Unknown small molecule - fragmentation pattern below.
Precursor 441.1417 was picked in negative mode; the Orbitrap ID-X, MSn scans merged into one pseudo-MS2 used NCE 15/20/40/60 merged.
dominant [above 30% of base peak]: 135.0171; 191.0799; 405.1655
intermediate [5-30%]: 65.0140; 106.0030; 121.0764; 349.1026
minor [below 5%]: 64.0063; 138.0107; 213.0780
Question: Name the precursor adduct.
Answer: [M+Cl]-
Question: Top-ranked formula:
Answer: C19H21F3N6O
Question: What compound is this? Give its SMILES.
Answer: Cc1cc(C)n(-c2ccc(NC(=O)c3cnn(C(C)(C)C)c3C(F)(F)F)cn2)n1
